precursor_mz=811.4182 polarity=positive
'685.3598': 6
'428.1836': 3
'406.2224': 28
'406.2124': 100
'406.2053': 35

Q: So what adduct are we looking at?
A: [2M+H]+
Q: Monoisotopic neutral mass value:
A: 405.2064
Q: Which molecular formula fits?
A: C21H28FN3O4
Q: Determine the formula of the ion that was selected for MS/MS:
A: C42H57F2N6O8+
Q: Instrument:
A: Bruker timsTOF Pro 2
Q: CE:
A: 20 eV
Q: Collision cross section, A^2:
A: 282.5
